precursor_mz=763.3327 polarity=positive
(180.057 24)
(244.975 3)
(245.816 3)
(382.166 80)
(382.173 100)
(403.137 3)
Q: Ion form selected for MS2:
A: [2M+H]+
Q: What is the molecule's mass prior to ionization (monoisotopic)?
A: 381.1623
Q: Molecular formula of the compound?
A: C20H23N5OS
Q: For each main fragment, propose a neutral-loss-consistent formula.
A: 180.057 C8H10N3S+
Q: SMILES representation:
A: Cc1nc(-c2cnn(C)c2)sc1C(=O)N1CC(CN)C(c2ccccc2)C1
Q: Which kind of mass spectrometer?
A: Bruker timsTOF Pro 2
Q: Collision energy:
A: 40 eV
Q: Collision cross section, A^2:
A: 279.1
